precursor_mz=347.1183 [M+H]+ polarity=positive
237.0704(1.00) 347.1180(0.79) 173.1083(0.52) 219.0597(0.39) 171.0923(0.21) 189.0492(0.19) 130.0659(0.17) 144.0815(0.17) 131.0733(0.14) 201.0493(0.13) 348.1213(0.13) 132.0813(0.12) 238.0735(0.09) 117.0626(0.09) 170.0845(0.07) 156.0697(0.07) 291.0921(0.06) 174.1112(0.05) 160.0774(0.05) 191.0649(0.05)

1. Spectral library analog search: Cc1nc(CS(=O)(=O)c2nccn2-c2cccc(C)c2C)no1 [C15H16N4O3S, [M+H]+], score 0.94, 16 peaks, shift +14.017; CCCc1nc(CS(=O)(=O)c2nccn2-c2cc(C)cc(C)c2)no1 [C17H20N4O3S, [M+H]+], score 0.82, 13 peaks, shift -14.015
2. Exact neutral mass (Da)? 346.1100
3. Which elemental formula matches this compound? C16H18N4O3S
4. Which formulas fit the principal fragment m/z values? 237.0704 C11H13N2O2S+; 219.0597 C11H11N2OS+; 189.0492 C10H9N2S+; 173.1083 C11H13N2+; 171.0923 C11H11N2+
5. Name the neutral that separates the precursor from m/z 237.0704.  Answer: C5H6N2O
6. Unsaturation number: 10
7. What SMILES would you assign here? S(=O)(=O)(Cc1noc(CC)n1)c1nccn1-c1ccc(C)cc1C
8. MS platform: Bruker timsTOF Pro 2
9. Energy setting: stepped 20/40/60 eV
10. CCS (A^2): 177.0
